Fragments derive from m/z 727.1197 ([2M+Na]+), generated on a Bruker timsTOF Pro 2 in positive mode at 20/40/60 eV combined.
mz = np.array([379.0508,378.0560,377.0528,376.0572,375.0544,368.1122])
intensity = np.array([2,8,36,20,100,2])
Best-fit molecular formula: C16H17ClN2O3S
